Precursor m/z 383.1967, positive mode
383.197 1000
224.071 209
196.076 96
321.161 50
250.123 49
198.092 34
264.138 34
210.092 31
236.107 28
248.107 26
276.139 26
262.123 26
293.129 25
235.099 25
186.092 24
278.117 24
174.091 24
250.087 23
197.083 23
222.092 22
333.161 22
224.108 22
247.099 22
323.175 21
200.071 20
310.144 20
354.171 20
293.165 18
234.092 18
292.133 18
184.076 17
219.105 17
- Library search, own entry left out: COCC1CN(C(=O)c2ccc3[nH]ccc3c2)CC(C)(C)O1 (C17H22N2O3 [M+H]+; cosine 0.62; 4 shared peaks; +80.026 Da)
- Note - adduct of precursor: [M+H]+
- Composition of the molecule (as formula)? C22H26N2O4
- PRECURSOR_FORMULA: C22H27N2O4+
- Into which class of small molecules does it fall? Alkaloids and derivatives / Corynanthean-type alkaloids
- Name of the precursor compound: Nerbobscurine
- Proposed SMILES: CC=C1CN2CCC34C(=Nc5ccc(OC)cc53)C2CC1C4(CO)C(=O)OC
- MS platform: Orbitrap ID-X
- Which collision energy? NCE 20/45/60 merged
